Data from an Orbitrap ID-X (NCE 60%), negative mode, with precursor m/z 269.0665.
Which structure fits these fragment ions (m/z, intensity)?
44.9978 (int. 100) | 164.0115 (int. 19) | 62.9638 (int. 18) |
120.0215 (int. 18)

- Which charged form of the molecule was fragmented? [M+HCOO]-
- Neutral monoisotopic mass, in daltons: 224.0685
- Formula, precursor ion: C12H13O7-
- Fragment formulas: 164.0115 C8H4O4-; 120.0215 C7H4O2-; 44.9978 CHO2-
- Precursor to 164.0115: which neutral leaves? C4H9O3
- Elemental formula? C11H12O5
- Which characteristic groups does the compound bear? lactone, phenol, alcohol, methoxy, benzene ring
- Tentative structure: COc1cc(O)c2c(c1)C(O)C(C)OC2=O
